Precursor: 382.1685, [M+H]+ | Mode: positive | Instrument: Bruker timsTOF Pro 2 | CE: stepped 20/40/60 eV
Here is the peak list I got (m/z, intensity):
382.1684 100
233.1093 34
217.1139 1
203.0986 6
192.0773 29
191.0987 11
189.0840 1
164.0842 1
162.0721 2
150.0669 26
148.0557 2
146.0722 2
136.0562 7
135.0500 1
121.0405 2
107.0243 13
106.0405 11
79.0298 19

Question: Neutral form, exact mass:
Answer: 381.1601
Question: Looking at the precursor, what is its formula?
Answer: C20H21FN5O2+
Question: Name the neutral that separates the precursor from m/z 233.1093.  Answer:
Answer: C7H7N3O
Question: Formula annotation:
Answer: C20H20FN5O2
Question: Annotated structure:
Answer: Cc1nn(-c2ccccc2F)c(C)c1C1COCCN1C(=O)c1cnccn1
